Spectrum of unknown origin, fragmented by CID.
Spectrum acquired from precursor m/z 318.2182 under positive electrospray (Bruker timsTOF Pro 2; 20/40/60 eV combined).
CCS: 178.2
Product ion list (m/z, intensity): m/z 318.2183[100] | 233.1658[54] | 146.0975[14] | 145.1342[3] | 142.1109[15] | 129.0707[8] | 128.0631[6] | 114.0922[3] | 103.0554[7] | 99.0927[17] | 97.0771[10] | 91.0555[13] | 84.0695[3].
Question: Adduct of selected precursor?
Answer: [M+H]+
Question: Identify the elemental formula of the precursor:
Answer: C18H28N3O2+
Question: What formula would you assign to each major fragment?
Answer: 233.1658 C14H21N2O+; 146.0975 C10H12N+; 142.1109 C7H14N2O+; 129.0707 C10H9+; 103.0554 C8H7+; 99.0927 C5H11N2+; 97.0771 C5H9N2+; 91.0555 C7H7+
Question: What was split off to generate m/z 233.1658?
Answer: C4H7NO
Question: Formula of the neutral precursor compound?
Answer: C18H27N3O2
Question: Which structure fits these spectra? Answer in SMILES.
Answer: N(C(=O)C(c1ccccc1)N1CCN(CCOC)CC1)C1CC1
Question: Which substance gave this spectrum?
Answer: N-cyclopropyl-2-[4-(2-methoxyethyl)piperazin-1-yl]-2-phenylacetamide
